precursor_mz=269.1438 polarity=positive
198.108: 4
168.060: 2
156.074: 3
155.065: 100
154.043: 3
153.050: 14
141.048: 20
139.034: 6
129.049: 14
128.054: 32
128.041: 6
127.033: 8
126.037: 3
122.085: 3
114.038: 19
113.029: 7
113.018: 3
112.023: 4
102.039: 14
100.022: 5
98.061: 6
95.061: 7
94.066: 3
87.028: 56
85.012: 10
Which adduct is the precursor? [M+H]+
Assigned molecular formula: C12H20N4OS
Interpreted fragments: 155.065 C7H11N2S+; 141.048 C6H9N2S+; 114.038 C5H8NS+
Assign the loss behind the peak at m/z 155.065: C5H10N2O
What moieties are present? amide; primary amine; piperazine; thiazole
SMILES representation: C(C)(N)C(=O)N1CCN(c2nc(C)c(C)s2)CC1
Which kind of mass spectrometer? Bruker timsTOF Pro 2
Collision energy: 60 eV
CCS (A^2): 162.1
